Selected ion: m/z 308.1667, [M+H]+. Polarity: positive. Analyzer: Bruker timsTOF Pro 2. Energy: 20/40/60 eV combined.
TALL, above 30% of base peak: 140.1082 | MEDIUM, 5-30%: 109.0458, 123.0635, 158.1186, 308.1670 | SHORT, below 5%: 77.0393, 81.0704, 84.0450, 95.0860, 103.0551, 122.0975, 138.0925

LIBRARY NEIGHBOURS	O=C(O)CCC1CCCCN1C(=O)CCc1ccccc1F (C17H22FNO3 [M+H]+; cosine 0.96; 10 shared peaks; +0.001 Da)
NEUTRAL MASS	307.1584
FORMULA	C17H22FNO3
FRAGMENTS	158.1186 C8H16NO2+, 140.1082 C8H14NO+, 109.0458 C7H6F+
GROUPS	carboxylic acid, amide, benzene ring, piperidine, aryl fluoride
SMILES	O=C(O)CCC1CCCCN1C(=O)CCc1ccc(F)cc1
